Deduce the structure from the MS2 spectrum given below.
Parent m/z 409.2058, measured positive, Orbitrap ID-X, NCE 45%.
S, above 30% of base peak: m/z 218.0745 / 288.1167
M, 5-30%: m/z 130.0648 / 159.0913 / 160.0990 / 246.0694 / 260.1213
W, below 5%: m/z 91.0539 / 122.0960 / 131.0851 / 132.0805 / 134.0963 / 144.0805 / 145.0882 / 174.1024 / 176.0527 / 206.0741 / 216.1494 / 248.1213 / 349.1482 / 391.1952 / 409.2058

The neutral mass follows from [M+H]+ as 409.2058 - 1.0073 = 408.1985 Da.
Even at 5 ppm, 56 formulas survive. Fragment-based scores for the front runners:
C23H28N4OS +0.3 ppm, 100%
C15H24N10O4 +0.8 ppm, 100%
C22H30ClFN2O2 +1.3 ppm, 97%
C20H29FN4O2S -2.5 ppm, 99%
Explained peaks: C23H28N4OS ties C15H24N10O4. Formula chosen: C23H28N4OS (+0.3 ppm, RDBE 12).
Subformula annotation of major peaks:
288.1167 C15H18N3OS+, loss of C8H11N
260.1213 C14H18N3S+, loss of C9H11NO
246.0694 C12H12N3OS+, loss of C11H17N
218.0745 C11H12N3S+, loss of C12H17NO
176.0527 C10H10NS+, loss of C13H19N3O
130.0648 C9H8N+, loss of C14H21N3OS
122.0960 C8H12N+, loss of C15H17N3OS
91.0539 C7H7+, loss of C16H22N4OS; benzyl/tropylium
The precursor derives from N-(2,6-dimethylphenyl)-2-{[5-(2-phenylethyl)-4-propyl-4H-1,2,4-triazol-3-yl]sulfanyl}acetamide (C23H28N4OS), SMILES CCCn1c(CCc2ccccc2)nnc1SCC(=O)Nc1c(C)cccc1C.
